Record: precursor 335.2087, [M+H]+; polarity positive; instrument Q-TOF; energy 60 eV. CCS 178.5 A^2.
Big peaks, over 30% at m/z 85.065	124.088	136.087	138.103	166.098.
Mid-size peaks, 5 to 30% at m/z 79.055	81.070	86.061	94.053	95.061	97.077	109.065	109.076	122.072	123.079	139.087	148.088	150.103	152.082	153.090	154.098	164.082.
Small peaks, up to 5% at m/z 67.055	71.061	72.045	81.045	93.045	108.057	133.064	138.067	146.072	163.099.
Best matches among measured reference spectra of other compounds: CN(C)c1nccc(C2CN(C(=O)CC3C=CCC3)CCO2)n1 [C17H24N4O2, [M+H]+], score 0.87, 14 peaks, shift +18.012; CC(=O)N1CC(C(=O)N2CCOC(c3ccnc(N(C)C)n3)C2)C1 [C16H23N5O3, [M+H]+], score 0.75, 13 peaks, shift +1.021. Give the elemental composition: C17H26N4O3. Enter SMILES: CN(C)c1nccc(C2CN(C(=O)CC3CCCCO3)CCO2)n1. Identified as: 1-{2-[2-(dimethylamino)pyrimidin-4-yl]morpholin-4-yl}-2-(oxan-2-yl)ethan-1-one.
